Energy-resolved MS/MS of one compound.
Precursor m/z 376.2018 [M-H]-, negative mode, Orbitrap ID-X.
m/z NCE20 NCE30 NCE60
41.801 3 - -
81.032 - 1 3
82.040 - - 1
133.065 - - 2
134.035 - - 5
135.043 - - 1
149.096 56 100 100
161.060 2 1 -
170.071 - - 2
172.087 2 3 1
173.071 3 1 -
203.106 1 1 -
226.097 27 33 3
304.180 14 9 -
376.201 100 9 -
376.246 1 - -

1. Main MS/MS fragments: 304.180 C20H22N3-, 226.097 C13H12N3O-
2. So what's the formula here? C23H27N3O2
3. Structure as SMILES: Cc1ccc(C(C)C)c(OC(C)C(=O)Nc2ccnn2Cc2ccccc2)c1
